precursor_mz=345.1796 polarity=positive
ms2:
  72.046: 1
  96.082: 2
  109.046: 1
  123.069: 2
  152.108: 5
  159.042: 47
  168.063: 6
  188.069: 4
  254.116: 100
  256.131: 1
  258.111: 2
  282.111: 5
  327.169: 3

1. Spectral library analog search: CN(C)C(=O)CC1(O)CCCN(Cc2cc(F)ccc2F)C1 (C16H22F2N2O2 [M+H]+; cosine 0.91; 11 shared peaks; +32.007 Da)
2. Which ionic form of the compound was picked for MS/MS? [M+H]+
3. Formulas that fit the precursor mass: C10H23F3N8S (+1.4 ppm), C17H23F3N2O2 (+3.4 ppm), C14H30ClFN2O2S (+6.6 ppm), C20H22F2N2O (+6.7 ppm); 48 CHNOPSFCl formulas within 10 ppm
4. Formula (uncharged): C17H23F3N2O2
5. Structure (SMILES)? CN(C)C(=O)CC1(O)CCCN(Cc2ccccc2C(F)(F)F)C1
6. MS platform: Bruker timsTOF Pro 2
7. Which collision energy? 40 eV
8. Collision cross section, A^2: 173.3
